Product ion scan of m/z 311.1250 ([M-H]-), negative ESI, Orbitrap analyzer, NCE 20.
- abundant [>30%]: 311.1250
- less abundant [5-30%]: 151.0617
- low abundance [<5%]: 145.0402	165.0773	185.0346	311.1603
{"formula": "C15H16N6O2", "smiles": "c1(NC(=O)Cn2cnc3ccccc3c2=O)n[nH]c(C(C)C)n1", "name": "N-(5-isopropyl-1H-1,2,4-triazol-3-yl)-2-(4-oxo-3(4H)-quinazolinyl)acetamide"}
